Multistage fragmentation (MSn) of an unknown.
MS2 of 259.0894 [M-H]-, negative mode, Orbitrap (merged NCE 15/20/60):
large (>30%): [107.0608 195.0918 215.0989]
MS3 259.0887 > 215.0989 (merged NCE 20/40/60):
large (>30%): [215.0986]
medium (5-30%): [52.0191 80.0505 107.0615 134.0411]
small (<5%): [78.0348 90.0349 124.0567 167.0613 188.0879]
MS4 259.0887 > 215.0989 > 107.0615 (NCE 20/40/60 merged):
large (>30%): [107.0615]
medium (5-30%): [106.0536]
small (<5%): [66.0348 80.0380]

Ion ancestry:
C14H12FN2O2- -(CO2)-> C13H12FN2- -(C7H5F)-> C6H7N2-
Empirical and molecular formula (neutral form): C14H13FN2O2. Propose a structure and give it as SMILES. Cc1cc(F)c(C(=O)O)cc1-n1cnc(C2CC2)c1.
